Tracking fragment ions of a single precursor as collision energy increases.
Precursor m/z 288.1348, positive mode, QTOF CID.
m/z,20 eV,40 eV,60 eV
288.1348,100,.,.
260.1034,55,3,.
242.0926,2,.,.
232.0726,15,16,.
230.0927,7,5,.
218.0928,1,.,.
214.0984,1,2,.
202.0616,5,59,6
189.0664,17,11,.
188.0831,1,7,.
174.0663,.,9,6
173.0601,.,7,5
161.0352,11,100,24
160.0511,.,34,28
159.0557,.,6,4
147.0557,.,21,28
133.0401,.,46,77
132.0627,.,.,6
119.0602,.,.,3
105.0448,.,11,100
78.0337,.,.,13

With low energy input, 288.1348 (C15H18N3O3+) is the prominent product ion; with high energy input, 105.0448 (C6H5N2+) is.
adduct	[M+H]+
fragments	260.1034 C13H14N3O3+; 232.0726 C11H10N3O3+; 202.0616 C10H8N3O2+; 189.0664 C10H9N2O2+; 161.0352 C8H5N2O2+; 160.0511 C8H6N3O+; 147.0557 C8H7N2O+; 133.0401 C7H5N2O+
formula	C15H17N3O3
name	2-ethoxy-5-{6-oxa-1-azaspiro[3.3]heptane-1-carbonyl}-1H-1,3-benzodiazole
smiles	O1CC2(CCN2C(=O)c2ccc3[nH]c(OCC)nc3c2)C1
